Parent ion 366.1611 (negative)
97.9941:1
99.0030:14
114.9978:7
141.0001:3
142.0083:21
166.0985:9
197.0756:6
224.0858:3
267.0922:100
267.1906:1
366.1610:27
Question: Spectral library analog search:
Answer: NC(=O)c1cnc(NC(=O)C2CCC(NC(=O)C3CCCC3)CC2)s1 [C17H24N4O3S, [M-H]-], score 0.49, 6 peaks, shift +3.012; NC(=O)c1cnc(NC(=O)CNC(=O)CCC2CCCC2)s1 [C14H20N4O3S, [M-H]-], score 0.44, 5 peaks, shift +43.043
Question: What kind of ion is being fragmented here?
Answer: [M-H]-
Question: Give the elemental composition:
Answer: C16H25N5O3S
Question: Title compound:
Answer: 3-{[(5-carbamoyl-1,3-thiazol-2-yl)carbamoyl]methyl}-N-(2-methylpropyl)piperidine-1-carboxamide
Question: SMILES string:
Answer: CC(C)CNC(=O)N1CCCC(CC(=O)Nc2ncc(C(N)=O)s2)C1
Question: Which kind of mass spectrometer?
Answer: Bruker timsTOF Pro 2
Question: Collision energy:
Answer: stepped 20/40/60 eV
Question: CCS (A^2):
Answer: 187.8
